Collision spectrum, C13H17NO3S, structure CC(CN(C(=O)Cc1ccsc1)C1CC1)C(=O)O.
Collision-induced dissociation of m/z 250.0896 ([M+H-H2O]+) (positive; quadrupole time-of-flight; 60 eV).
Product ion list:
- Large (over 30%): 97.011 [C5H5S+]
- Medium (5 to 30%): 70.066 [C4H8N+]
Collision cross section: 151.8
